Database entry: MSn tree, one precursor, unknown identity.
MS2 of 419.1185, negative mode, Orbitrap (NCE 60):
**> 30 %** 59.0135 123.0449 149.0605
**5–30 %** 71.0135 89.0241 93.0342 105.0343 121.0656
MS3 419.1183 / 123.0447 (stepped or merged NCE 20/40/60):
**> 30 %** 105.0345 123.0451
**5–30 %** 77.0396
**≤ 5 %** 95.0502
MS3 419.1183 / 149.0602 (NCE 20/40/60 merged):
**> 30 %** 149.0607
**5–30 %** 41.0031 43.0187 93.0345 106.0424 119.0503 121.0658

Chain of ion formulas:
C17H23O12-, minus C10H16O10 gives C7H7O2-
C17H23O12-, minus C8H14O10 gives C9H9O2-
Adduct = [M+HCOO]-
Formula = C16H22O10
Class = Lipids and lipid-like molecules > Prenol lipids > Terpene glycosides
Name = Geniposidic acid
Smiles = O=C(O)C1=COC(OC2OC(CO)C(O)C(O)C2O)C2C(CO)=CCC12
Reported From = Eucommia ulmoides, Gardenia jasminoides, Galium mollugo, among others
